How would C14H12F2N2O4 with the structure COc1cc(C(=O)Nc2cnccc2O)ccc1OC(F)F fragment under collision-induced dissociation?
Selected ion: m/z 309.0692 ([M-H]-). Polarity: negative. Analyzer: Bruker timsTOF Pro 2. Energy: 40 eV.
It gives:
- 108.0329  186
- 135.0198  1000
- 138.0123  103
- 158.0185  87
- 209.0352  55
- 225.0311  43
- 226.0385  112
- 227.0461  89
- 243.0412  94
- 244.0492  70
- 253.0263  46
- 293.0386  105
